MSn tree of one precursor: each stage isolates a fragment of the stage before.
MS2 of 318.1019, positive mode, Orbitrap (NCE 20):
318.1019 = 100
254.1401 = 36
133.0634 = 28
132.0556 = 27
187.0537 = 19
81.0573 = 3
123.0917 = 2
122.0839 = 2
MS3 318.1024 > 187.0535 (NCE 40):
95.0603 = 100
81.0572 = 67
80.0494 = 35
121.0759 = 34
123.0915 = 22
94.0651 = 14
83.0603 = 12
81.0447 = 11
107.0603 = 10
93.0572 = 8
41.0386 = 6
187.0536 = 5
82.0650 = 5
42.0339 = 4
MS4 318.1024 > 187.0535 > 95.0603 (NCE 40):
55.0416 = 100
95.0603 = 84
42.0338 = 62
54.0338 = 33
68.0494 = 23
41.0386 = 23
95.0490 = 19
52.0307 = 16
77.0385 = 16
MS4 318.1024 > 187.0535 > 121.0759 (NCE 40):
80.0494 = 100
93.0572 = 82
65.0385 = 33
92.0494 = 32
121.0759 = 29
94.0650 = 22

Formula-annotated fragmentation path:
C14H16N5O2S+ -(C7H5N3)-> C7H11N2O2S+ -(C2H4O2S)-> C5H7N2+
C14H16N5O2S+ -(C7H5N3)-> C7H11N2O2S+ -(H2O2S)-> C7H9N2+
Adduct	[M+H]+
Formula	C14H15N5O2S
Name	3-cyclopropyl-N-(1H-indazol-4-yl)-1-methyl-1H-pyrazole-5-sulfonamide
Smiles	Cn1nc(C2CC2)cc1S(=O)(=O)Nc1cccc2[nH]ncc12
